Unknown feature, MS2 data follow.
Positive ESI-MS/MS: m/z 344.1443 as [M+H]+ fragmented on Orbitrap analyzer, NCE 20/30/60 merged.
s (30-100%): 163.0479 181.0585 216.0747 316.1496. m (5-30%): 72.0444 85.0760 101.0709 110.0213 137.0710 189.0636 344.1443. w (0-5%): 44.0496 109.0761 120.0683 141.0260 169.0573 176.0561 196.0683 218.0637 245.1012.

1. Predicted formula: C13H16F3N7O
2. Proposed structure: Cn1nc(Cn2cc(CN3CCNC(=O)C3)nn2)cc1C(F)(F)F
